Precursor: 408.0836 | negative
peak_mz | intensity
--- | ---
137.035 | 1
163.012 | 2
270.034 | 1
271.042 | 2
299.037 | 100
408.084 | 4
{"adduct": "[M-H]-", "neutral_mass": "409.0896", "formula": "C21H16FN3O3S", "fragments": "299.037 C14H9N3O3S-", "smiles": "Cn1cc(OCc2ccc(F)cc2)c(=O)cc1C(=O)Nc1nc2ccccc2s1", "instrument": "Orbitrap ID-X", "collision_energy": "NCE 30%"}
